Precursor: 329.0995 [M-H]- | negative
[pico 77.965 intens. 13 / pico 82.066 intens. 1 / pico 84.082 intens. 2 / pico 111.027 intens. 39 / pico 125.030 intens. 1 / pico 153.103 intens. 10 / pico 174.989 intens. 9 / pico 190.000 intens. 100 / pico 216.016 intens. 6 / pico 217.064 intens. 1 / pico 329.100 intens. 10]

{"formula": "C14H22N2O3S2", "fragments": "190.000 C6H8NO2S2-, 174.989 C6H7O2S2-, 153.103 C8H13N2O-, 111.027 C6H7S-, 77.965 NO2S-", "smiles": "CCc1ccc(S(=O)(=O)NC(C)C(=O)NC2CCCC2)s1", "instrument": "Bruker timsTOF Pro 2", "collision_energy": "40 eV", "ccs": "178.9"}
